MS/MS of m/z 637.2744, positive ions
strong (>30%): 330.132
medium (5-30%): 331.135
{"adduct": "[2M+Na]+", "formula": "C16H21NO5", "fragments": "330.132 C16H21NNaO5+", "instrument": "Bruker timsTOF Pro 2", "collision_energy": "20 eV", "ccs": "249.9"}
